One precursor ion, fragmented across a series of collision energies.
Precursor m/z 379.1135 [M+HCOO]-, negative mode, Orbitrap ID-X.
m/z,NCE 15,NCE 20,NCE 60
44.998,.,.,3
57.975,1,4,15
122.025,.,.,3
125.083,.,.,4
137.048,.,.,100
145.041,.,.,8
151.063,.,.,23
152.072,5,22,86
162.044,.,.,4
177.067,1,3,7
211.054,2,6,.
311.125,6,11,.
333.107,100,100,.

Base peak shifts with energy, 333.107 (C17H18FN2O2S-) first, then 137.048 (C7H7NO2-) at the top of the ramp.
Fragments	333.107 C17H18FN2O2S-; 152.072 C8H10NO2-; 137.048 C7H7NO2-; 57.975 CNS-
Formula	C17H19FN2O2S
Smiles	COc1cc(NC(=S)NCCc2ccc(F)cc2)cc(OC)c1
